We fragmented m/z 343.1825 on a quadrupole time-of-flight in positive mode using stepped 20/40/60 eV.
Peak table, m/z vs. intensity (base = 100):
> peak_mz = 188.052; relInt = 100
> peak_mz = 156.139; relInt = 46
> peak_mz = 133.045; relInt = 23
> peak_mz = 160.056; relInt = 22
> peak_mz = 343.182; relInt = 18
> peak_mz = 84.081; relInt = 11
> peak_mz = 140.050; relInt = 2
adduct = [M+H]+
formula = C20H23FN2O2
groups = amide, benzene ring, piperidine, aryl fluoride
smiles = O=C(c1c[nH]cc1-c1ccc(F)cc1)N1CCC(OC2CCC2)CC1
